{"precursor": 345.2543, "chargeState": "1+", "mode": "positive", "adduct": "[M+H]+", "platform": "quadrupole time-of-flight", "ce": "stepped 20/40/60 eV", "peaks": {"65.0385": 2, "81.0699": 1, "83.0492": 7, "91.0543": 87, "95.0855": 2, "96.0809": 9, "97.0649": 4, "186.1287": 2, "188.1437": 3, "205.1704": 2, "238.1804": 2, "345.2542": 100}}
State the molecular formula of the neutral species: C21H32N2O2
Structure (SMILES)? CC(C(=O)NCC1CC(C)N(Cc2ccccc2)C1)C1CCOCC1
